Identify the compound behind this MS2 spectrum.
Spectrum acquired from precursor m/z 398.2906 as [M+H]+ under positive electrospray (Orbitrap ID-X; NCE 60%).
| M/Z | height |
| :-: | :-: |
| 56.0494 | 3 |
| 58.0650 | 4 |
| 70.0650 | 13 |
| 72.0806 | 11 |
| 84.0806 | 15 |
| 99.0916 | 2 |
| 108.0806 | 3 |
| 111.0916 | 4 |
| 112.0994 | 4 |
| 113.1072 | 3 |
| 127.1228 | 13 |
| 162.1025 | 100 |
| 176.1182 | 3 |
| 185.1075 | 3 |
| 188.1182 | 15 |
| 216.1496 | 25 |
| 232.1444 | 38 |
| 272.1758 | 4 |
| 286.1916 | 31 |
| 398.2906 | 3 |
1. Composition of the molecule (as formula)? C23H35N5O
2. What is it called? 4-(4-{[4-(4-ethylpiperazin-1-yl)but-2-yn-1-yl]oxy}piperidin-1-yl)-5,6,7,8-tetrahydroquinazoline
3. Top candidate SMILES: CCN1CCN(CC#CCOC2CCN(c3ncnc4c3CCCC4)CC2)CC1
